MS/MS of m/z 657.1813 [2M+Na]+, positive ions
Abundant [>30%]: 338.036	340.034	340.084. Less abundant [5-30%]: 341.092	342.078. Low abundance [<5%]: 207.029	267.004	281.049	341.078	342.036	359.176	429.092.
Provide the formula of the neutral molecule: C14H15N5O2S
Can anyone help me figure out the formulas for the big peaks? 340.084 C14H15N5NaO2S+
Annotated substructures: nitrile, sulfonamide, benzene ring
Can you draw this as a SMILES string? Cc1ccc(C#N)cc1S(=O)(=O)NC1CCCn2ncnc21
What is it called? 5-cyano-2-methyl-N-{5H,6H,7H,8H-[1,2,4]triazolo[1,5-a]pyridin-8-yl}benzene-1-sulfonamide
Which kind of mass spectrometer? Bruker timsTOF Pro 2
Energy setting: 20/40/60 eV combined
Collision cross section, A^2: 236.4
